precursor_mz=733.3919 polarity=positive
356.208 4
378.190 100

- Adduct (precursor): [2M+Na]+
- Neutral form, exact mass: 355.2008
- Proposed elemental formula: C19H25N5O2
- What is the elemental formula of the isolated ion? C38H50N10NaO4+
- Instrument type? Bruker timsTOF Pro 2
- Collision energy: 40 eV
- CCS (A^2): 253.8
